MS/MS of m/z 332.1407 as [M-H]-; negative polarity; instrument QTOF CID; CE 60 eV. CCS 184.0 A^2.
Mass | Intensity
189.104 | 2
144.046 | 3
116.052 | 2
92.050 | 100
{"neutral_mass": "333.1477", "candidate_formulas": "C20H19N3O2 (+0.7 ppm), C10H17F2N9O2 (+1.9 ppm), C10H25F2N5OS2 (+3.4 ppm), C11H26F2N3O2PS (+8.5 ppm); 47 CHNOPSFCl formulas within 10 ppm", "formula": "C20H19N3O2", "fragments": "92.050 C6H6N-", "smiles": "O=C(Nc1ccccc1)C1CCCN1C(=O)c1ccc2cc[nH]c2c1", "name": "1-(1H-indole-6-carbonyl)-N-phenylpyrrolidine-2-carboxamide"}
